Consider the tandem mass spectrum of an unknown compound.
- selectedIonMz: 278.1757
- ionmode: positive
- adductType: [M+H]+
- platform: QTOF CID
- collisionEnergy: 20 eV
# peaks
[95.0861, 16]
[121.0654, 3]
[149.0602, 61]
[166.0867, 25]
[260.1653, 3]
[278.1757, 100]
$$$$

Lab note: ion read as [M+H]+, so M = 278.1757 - 1.0073 = 277.1684 Da.
Got 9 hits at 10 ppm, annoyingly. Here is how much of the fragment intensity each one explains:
C9H23N7OS -0.2 ppm, 15%
C16H23NO3 +2.3 ppm, 100%
C14H20FN5 -6.7 ppm, 15%
The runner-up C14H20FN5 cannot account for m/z 149.0602, which C16H23NO3 explains as C9H9O2+.
Formula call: C16H23NO3 | +2.3 ppm | RDBE 6
Assign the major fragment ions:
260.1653 C16H22NO2+, loss of water (H2O)
166.0867 C9H12NO2+, loss of C7H12O
149.0602 C9H9O2+, loss of C7H15NO
95.0861 C7H11+, loss of C9H13NO3
Substructure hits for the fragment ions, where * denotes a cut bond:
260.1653 *CC1(C)CCCC1NCc1ccc(C(=O)OC)cc1
166.0867 *NCc1ccc(C(=O)OC)cc1
149.0602 *Cc1ccc(C(=O)OC)cc1
95.0861 *CC1(C)CCCC1*
Verdict: COC(=O)c1ccc(CNC2CCCC2(C)CO)cc1 (formula C16H23NO3).
